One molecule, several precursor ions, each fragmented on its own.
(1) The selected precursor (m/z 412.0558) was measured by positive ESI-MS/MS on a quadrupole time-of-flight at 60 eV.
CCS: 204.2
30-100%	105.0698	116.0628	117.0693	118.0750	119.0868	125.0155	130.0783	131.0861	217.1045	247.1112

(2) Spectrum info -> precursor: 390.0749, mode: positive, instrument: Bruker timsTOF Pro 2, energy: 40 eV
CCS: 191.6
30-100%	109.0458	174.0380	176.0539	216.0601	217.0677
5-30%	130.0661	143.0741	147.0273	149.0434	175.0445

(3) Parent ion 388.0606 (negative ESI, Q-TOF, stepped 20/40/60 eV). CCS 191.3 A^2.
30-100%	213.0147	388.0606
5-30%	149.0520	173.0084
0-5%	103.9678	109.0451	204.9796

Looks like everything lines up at 389.0666 from 412.0558 as [M+Na]+, 389.0676 from 390.0749 as [M+H]+, 389.0679 from 388.0606 as [M-H]- neutral.
1. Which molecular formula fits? C18H16FN3O2S2
2. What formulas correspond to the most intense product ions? from the [M-H]- precursor, 173.0084 C7H6FO2S-; 109.0451 C7H6F-
3. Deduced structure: Cc1cc(S(=O)(=O)Nc2nnc(C3(c4ccccc4)CC3)s2)ccc1F
4. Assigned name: 4-fluoro-3-methyl-N-[5-(1-phenylcyclopropyl)-1,3,4-thiadiazol-2-yl]benzene-1-sulfonamide
